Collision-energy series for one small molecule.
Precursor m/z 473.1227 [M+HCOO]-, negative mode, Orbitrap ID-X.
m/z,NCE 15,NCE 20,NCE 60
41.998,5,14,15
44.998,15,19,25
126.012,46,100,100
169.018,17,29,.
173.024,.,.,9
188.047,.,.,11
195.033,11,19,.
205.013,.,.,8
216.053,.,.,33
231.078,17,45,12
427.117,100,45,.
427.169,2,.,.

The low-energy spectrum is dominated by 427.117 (C21H20ClN4O4-), the high-energy spectrum by 126.012 (C6H5ClN-).
- Major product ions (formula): 427.117 C21H20ClN4O4-, 231.078 C12H11N2O3-, 195.033 C9H8ClN2O-, 169.018 C7H6ClN2O-, 126.012 C6H5ClN-, 41.998 CNO-
- Best-fit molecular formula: C21H21ClN4O4
- Molecular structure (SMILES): COc1ccc(-c2ccc(=O)n(CCNC(=O)Nc3ccccc3Cl)n2)cc1OC
